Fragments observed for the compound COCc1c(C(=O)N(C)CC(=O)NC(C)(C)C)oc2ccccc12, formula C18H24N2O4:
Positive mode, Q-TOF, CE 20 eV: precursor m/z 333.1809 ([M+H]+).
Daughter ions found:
189.055 / 8 C11H9O3+
228.067 / 4 C13H10NO3+
245.092 / 48 C13H13N2O3+
260.092 / 10 C14H14NO4+
301.155 / 100 C17H21N2O3+
CCS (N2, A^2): 178.5
